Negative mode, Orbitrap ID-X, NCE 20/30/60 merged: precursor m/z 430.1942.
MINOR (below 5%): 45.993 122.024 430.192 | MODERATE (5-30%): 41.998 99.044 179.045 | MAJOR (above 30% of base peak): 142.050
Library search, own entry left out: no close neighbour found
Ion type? [M-H]-
Monoisotopic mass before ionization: 431.2020
From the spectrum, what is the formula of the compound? C23H27F2N3O3
Assign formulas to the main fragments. 142.050 C6H8NO3-, 99.044 C5H7O2-, 41.998 CNO-
Structure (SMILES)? CC(C)C(NC(=O)N1CCN(C(c2ccc(F)cc2)c2ccc(F)cc2)CC1)C(=O)O
